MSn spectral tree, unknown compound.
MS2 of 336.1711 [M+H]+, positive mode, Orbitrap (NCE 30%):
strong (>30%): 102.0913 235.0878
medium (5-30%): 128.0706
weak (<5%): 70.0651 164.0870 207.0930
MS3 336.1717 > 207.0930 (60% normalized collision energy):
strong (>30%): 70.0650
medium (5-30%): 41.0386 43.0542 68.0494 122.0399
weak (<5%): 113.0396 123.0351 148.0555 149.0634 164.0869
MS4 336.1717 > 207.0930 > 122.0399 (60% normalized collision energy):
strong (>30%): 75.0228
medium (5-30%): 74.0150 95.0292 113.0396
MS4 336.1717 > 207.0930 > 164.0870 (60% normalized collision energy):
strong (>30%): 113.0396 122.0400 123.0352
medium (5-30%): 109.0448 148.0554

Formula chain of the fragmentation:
C17H23FN3O3+ -(C6H11NO2)-> C11H12FN2O+ -(C4H7NO)-> C7H5FN+
C17H23FN3O3+ -(C6H11NO2)-> C11H12FN2O+ -(CHNO)-> C10H11FN+
Formula	C17H22FN3O3
Smiles	O=C(NC1CCCN(c2ccccc2F)C1=O)N1CCCOCC1
